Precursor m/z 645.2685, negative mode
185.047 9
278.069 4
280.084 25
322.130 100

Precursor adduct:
[2M-H]-
Exact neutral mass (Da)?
323.1382
Top-ranked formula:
C17H17N5O2
In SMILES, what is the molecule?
CC(C)Oc1ccc(C(=O)Nc2cccc(-c3nnc[nH]3)c2)cn1
Instrument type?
Bruker timsTOF Pro 2
Energy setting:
20/40/60 eV combined
Collision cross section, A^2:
272.2
